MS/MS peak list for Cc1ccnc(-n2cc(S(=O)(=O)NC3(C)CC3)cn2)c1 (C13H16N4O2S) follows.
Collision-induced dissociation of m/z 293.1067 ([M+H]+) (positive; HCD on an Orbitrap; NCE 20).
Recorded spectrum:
[293.1068]=1.00 "C13H17N4O2S+"
[222.0332]=0.41 "C9H8N3O2S+"
[70.0650]=0.07 "C4H8N+"
[159.0792]=0.07 "C9H9N3+"
[248.0853]=0.04
[214.1339]=0.04
[206.0382]=0.03 "C9H8N3OS+"
[125.0055]=0.02
